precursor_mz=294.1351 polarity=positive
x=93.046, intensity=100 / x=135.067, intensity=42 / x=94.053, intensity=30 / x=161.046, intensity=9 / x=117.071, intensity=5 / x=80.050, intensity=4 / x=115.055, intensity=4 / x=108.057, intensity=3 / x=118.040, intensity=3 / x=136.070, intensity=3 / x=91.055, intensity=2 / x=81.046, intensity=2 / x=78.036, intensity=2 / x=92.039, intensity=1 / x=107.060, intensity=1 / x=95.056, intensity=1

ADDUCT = [M+H]+
CANDIDATE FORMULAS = C16H15N5O (+0.6 ppm), C16H23NS2 (+2.2 ppm), C8H19N7O3S (+2.8 ppm), C13H16FN5O2 (-3.3 ppm), C9H20N5O4P (+8.6 ppm); 23 CHNOPSFCl formulas within 10 ppm
FORMULA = C16H15N5O
DIAGNOSTIC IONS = 91.055 = benzyl/tropylium
GROUPS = urea, benzene ring, pyridine
SMILES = O=C(Nc1nnc2ccccn12)NC1Cc2ccccc2C1
INSTRUMENT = Bruker timsTOF Pro 2
COLLISION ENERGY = 60 eV
CCS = 163.7
